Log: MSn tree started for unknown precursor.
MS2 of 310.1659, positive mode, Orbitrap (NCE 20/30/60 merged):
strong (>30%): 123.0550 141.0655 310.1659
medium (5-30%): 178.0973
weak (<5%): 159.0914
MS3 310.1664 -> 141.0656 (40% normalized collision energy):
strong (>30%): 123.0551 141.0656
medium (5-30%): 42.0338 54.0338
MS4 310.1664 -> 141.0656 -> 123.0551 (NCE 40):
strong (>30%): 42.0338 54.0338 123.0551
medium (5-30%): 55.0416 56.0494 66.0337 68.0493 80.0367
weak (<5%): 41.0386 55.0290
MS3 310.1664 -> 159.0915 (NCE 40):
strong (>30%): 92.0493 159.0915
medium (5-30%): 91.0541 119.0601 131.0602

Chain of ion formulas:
C17H20N5O+ -(C7H9N3O)-> C10H11N2+
Adduct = [M+H]+
Formula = C17H19N5O
Smiles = Cc1cc(C(=O)N2CC(n3c(C)nc4ccccc43)C2)nn1C
